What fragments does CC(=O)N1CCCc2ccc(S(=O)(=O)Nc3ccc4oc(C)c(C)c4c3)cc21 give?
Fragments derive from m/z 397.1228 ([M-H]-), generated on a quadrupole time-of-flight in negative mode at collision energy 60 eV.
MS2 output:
160.077 100 C10H10NO-
131.075 63 C9H9N-
353.097 10 C19H17N2O3S-
194.028 6 C9H8NO2S-
287.119 6
195.037 5 C9H9NO2S-
263.118 5
159.069 3 C10H9NO-
289.134 3
174.092 3 C11H12NO-
